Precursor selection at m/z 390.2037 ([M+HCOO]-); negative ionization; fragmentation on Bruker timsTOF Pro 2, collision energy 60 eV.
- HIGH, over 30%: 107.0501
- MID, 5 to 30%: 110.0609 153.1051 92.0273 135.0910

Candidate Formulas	C10H29FN7O3P (+0.4 ppm), C19H27N3O3 (+0.7 ppm), C14H25F2N7O (-9.8 ppm); 27 CHNOPSFCl formulas within 10 ppm
Formula	C19H27N3O3
Precursor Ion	C20H28N3O5-
Fragments	153.1051 C8H13N2O-, 135.0910 C8H11N2-, 110.0609 C6H8NO-, 107.0501 C7H7O-
Name	rac-(3aR,6aR)-N2-[1-(3-methylphenoxy)propan-2-yl]-octahydrocyclopenta[c]pyrrole-2,3a-dicarboxamide
Smiles	Cc1cccc(OCC(C)NC(=O)N2CC3CCCC3(C(N)=O)C2)c1
